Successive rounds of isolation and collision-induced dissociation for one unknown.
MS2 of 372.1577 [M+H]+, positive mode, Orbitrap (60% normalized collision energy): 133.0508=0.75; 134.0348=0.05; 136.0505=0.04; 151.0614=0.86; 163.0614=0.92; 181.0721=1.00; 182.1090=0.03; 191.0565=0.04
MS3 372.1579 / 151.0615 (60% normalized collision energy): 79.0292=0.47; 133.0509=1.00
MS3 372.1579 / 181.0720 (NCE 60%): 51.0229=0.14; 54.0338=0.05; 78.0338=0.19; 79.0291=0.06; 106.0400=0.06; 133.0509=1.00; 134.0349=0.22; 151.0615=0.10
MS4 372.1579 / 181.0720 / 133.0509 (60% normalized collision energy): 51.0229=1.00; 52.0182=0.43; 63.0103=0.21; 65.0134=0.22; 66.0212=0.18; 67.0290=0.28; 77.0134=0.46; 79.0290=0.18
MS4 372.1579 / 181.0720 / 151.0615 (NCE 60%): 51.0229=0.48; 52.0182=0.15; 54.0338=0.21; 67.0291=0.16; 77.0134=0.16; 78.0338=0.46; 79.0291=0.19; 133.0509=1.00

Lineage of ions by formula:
C17H19FN7O2+, minus C11H12FN3O gives C6H7N4O+
- Molecular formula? C17H18FN7O2
- SMILES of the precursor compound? Cn1ncc2c(=O)n(CC(=O)N3CCN(c4cncc(F)c4)CC3)cnc21
